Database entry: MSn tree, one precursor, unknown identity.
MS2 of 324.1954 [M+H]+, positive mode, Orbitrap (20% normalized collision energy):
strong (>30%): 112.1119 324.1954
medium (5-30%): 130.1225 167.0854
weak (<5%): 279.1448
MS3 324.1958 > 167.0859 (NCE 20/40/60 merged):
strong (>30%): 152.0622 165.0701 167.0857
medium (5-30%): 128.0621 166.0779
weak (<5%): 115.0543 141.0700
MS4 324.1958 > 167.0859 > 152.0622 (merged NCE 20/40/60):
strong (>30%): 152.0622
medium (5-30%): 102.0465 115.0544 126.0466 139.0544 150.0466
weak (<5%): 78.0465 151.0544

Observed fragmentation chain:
C21H26NO2+ -(C8H15NO2)-> C13H11+ -(CH3)-> C12H8+
Q: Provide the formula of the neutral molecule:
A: C21H25NO2
Q: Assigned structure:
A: CCN1CCCC(OC(=O)C(c2ccccc2)c2ccccc2)C1
Q: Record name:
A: piperidolate
